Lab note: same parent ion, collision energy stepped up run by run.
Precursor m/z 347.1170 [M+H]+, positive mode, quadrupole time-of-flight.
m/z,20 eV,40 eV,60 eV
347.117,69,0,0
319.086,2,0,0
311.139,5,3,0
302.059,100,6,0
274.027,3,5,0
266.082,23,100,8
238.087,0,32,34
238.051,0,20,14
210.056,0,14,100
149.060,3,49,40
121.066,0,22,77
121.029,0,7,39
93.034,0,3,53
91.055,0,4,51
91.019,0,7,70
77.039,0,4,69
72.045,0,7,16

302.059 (C16H13ClNO3+) rules the low-energy spectrum, and 210.056 (C13H8NO2+) rules the high-energy one.
Fragments: 302.059 C16H13ClNO3+, 266.082 C16H12NO3+, 238.087 C15H12NO2+, 238.051 C14H8NO3+, 210.056 C13H8NO2+, 149.060 C9H9O2+, 121.066 C8H9O+, 121.029 C7H5O2+
Formula: C18H19ClN2O3
Smiles: C(=O)(Nc1cc(C(=O)N(C)C)ccc1Cl)c1cccc(OCC)c1
